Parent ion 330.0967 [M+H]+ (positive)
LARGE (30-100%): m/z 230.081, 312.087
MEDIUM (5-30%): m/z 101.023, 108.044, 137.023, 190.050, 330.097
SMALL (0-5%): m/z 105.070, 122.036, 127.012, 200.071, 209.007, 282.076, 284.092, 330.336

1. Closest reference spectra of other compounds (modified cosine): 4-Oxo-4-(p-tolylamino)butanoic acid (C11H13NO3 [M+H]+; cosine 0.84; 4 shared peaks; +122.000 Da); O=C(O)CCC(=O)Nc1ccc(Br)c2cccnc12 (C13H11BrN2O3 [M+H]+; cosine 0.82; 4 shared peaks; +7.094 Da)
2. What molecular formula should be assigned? C17H15NO6
3. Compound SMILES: O=C(O)CCC(=O)Nc1ccc(Oc2ccc3c(c2)OCO3)cc1
4. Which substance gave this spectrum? 4-[4-(1,3-benzodioxol-5-yloxy)anilino]-4-oxobutanoic acid
5. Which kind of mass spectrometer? Orbitrap ID-X
6. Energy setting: NCE 20%
